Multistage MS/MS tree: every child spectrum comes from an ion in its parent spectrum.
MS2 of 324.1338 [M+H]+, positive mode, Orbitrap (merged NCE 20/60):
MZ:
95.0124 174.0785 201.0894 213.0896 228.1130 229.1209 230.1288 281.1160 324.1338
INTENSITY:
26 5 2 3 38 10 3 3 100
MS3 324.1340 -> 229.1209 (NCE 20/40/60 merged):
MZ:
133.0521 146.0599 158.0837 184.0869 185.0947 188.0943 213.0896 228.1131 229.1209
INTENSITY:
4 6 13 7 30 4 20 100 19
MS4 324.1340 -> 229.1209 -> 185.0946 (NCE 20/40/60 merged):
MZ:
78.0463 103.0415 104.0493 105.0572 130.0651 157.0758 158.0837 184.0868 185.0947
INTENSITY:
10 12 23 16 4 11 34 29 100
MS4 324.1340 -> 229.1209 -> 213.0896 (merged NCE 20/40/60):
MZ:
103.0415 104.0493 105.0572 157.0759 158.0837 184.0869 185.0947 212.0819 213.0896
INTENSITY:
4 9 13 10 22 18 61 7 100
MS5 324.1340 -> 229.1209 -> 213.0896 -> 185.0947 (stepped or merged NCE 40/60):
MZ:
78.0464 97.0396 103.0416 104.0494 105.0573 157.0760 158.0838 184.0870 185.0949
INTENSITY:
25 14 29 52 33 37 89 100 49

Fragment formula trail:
C18H18N3O3+ -(C5H3O2)-> C13H15N3O+ -(C2H4O)-> C11H11N3+
C18H18N3O3+ -(C5H3O2)-> C13H15N3O+ -(CH4)-> C12H11N3O+ -(CO)-> C11H11N3+
- Which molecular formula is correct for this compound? C18H17N3O3
- Connectivity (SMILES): COc1cccc(-c2cn3c(n2)N(C(=O)c2ccco2)CCC3)c1
- Proper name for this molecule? 8-(FURAN-2-CARBONYL)-2-(3-METHOXYPHENYL)-5H,6H,7H,8H-IMIDAZO[1,2-A]PYRIMIDINE
